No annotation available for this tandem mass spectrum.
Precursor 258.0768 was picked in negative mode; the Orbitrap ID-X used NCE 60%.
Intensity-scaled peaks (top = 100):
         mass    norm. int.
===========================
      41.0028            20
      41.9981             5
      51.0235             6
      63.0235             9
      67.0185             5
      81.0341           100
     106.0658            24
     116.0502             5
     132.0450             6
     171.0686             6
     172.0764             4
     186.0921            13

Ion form [M-H]-; neutral M computed as 258.0768 + 1.0073 = 259.0841.
10 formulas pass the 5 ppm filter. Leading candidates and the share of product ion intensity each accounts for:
C12H15F2NOS -0.6 ppm, 100%
C14H13NO4 -1.5 ppm, 100%
C8H14N5O3P +2.5 ppm, 94%
C7H10FN7O3 +4.5 ppm, 94%
Tie-break: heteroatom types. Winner C14H13NO4 (-1.5 ppm, RDBE 9); runner-up C12H15F2NOS needs more element kinds.
Going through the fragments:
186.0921 C12H12NO-, loss of C2O3
171.0686 C11H9NO-, loss of C3H3O3
132.0450 C8H6NO-, loss of C6H6O3
106.0658 C7H8N-, loss of C7H4O4
81.0341 C5H5O-, loss of C9H7NO3
63.0235 C5H3-, loss of C9H9NO4
51.0235 C4H3-, loss of C10H9NO4
Q: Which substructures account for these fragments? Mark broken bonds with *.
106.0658 *Nc1c(*)cccc1C
81.0341 *c1ccoc1C
Assigned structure Cc1cccc(C(=O)O)c1NC(=O)c1ccoc1C; molecular formula C14H13NO4.
